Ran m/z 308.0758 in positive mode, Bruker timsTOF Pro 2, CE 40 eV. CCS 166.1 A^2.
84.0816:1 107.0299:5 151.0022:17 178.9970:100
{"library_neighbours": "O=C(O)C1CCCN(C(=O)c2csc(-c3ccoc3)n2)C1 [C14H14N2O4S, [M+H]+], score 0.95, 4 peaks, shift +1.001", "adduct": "[M+H]+", "candidate_formulas": "C15H14FNO3S (+2.2 ppm), C16H7F2N5 (+5.1 ppm), C10H9N7O5 (+6.5 ppm), C15H9N5O3 (-6.6 ppm), C13H14ClN5S (+8.7 ppm); 58 CHNOPSFCl formulas within 10 ppm", "formula": "C15H14FNO3S", "rdbe": "9", "groups": "carboxylic acid; amide; benzene ring; piperidine; thiophene; aryl fluoride", "smiles": "O=C(O)C1CCCN(C(=O)c2cc3cc(F)ccc3s2)C1"}
